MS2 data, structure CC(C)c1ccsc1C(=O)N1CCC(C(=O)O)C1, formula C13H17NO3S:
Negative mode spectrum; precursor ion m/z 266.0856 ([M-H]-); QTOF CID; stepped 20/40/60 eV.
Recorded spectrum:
BIG PEAKS at m/z 125.0431 222.0958 266.0854.
MID-SIZE PEAKS at m/z 82.9963.
